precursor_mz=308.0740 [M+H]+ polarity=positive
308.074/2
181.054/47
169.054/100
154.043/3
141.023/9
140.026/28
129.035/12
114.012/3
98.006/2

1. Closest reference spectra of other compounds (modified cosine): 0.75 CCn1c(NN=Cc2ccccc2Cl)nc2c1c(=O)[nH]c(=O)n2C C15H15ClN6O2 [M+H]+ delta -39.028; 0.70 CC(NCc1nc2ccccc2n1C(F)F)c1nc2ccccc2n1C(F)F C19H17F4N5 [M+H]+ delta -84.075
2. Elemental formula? C13H14ClN5S
3. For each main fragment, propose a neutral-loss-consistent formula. 181.054 C7H9N4S+; 169.054 C6H9N4S+; 141.023 C4H5N4S+; 140.026 C7H7ClN+; 129.035 C4H7N3S+
4. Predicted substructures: aniline nitrogen, nitrile, thioether, benzene ring, aryl chloride
5. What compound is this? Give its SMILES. CCn1c(CNc2ccc(Cl)cc2)nnc1SCC#N
6. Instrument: Orbitrap ID-X
7. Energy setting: NCE 30
